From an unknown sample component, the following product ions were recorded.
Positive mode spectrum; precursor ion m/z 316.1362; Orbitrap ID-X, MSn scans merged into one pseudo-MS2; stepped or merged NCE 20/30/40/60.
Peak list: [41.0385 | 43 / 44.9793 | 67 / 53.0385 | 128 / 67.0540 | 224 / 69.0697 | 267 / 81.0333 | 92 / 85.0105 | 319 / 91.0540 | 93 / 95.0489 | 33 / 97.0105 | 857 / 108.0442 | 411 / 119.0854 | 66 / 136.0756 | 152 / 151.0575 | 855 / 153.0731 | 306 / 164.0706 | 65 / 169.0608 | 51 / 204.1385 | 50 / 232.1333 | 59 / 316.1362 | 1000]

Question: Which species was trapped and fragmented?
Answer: [M+H]+
Question: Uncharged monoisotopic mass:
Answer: 315.1293
Question: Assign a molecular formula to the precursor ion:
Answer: C18H22NO2S+
Question: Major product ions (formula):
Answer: 153.0731 C9H13S+, 151.0575 C9H11S+, 108.0442 C6H6NO+, 97.0105 C5H5S+, 85.0105 C4H5S+
Question: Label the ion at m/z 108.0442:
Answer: C6H6NO+
Question: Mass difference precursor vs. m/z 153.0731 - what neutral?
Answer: C9H9NO2
Question: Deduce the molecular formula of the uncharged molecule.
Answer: C18H21NO2S
Question: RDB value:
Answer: 9
Question: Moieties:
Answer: amide; benzene ring; thiophene
Question: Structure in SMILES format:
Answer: CCOc1ccc(NC(=O)C2(c3cccs3)CCCC2)cc1
